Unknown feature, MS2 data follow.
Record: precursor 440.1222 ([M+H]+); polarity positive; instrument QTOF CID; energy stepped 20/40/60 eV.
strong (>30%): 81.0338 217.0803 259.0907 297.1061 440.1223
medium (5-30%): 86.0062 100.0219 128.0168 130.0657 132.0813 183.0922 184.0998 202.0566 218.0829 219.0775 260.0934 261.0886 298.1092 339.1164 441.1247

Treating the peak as [M+H]+ leaves a neutral of 440.1222 - 1.0073 = 439.1149 Da.
10 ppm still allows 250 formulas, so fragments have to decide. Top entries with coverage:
C16H16F3N9OS -0.3 ppm, 95%
C18H19F6N3OS -0.9 ppm, 95%
C21H21N5O2S2 +2.9 ppm, 95%
Candidate C21H21N5O2S2 preferred (+2.9 ppm, RDBE 14); candidates such as C16H16F3N9OS achieve the same coverage only with more heteroatom kinds.
Subformula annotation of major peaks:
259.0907 C14H15N2OS+, loss of C7H7N3OS
217.0803 C12H13N2S+, loss of C9H9N3O2S
202.0566 C11H10N2S+, loss of C10H12N3O2S
132.0813 C9H10N+, loss of C12H12N4O2S2
130.0657 C9H8N+, loss of C12H14N4O2S2
100.0219 C4H6NS+, loss of C17H16N4O2S
86.0062 C3H4NS+, loss of C18H18N4O2S
81.0338 C5H5O+, loss of C16H17N5OS2
Structural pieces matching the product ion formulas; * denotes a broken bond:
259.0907 *Cc1csc(N(C(C)=O)c2ccccc2CC)n1
217.0803 *Cc1csc(N(*)c2ccccc2CC)n1
202.0566 *c1csc(N(*)c2ccccc2CC)n1
100.0219 *Cc1csc(*)n1
Annotation: CCc1ccccc1N(C(C)=O)c1nc(CSc2nncn2Cc2ccco2)cs1, C21H21N5O2S2
